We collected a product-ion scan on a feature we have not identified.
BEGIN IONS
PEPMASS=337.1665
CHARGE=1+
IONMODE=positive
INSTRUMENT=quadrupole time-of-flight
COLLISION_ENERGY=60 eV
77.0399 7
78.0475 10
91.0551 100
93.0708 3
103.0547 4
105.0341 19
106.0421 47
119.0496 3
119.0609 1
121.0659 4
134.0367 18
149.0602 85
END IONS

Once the [M+H]+ adduct is accounted for, M = 337.1665 - 1.0073 = 336.1592 Da.
Exam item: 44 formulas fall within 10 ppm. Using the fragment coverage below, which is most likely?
C12H20N10S -0.3 ppm, 100%
C19H20N4O2 +1.8 ppm, 100%
C14H21ClN8 +4.3 ppm, 100%
C18H24O6 +5.8 ppm, 100%
Fragment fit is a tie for C19H20N4O2 and C18H24O6. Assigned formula C19H20N4O2 (+1.8 ppm, RDBE 12).
So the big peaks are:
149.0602 C9H9O2+, loss of C10H12N4
105.0341 C7H5O+, loss of C12H16N4O; benzoyl
91.0551 C7H7+, loss of C12H14N4O2; benzyl/tropylium
78.0475 C6H6+, loss of C13H15N4O2
77.0399 C6H5+, loss of C13H16N4O2; phenyl
Fragmentation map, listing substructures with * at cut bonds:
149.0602 *C(=O)c1cc(C)ccc1OC
78.0475 *c1ccccc1
77.0399 *c1ccccc1
The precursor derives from 2-methoxy-5-methyl-N-[1-phenyl-2-(1H-1,2,4-triazol-1-yl)ethyl]benzamide (C19H20N4O2), SMILES COc1ccc(C)cc1C(=O)NC(Cn1cncn1)c1ccccc1.
Stereochemistry: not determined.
